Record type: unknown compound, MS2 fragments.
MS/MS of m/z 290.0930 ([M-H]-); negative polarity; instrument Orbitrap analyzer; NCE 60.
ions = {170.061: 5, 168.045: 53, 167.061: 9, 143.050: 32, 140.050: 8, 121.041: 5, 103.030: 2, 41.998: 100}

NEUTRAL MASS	291.1008
FRAGMENTS	170.061 C11H8NO-, 168.045 C11H6NO-, 167.061 C11H7N2-, 143.050 C10H7O-, 140.050 C10H6N-, 121.041 C6H5N2O-, 41.998 CNO-
DIAGNOSTIC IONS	41.998 = cyanate
FORMULA	C17H13N3O2
RDBE	13
CLASS	Naphthalenes / Naphthols and derivatives
GROUPS	amide, phenol, benzene ring, pyridine
SMILES	O=C(NN=Cc1c(O)ccc2ccccc12)c1ccncc1
